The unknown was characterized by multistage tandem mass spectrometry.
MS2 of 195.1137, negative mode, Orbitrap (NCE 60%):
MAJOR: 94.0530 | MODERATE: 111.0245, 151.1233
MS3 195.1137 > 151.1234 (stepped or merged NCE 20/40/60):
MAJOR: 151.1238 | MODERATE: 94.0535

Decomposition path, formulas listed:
C10H15N2O2- -(CO2)-> C9H15N2-
Adduct	[M-H]-
Formula	C10H16N2O2
Smiles	CC(C)(C)Cc1cn[nH]c1CC(=O)O
